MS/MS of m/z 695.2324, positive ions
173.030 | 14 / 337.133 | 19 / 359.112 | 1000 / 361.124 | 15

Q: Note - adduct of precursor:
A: [2M+Na]+
Q: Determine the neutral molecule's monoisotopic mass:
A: 336.1222
Q: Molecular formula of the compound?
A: C18H16N4O3
Q: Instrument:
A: Bruker timsTOF Pro 2
Q: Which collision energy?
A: 40 eV
Q: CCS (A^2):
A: 256.9
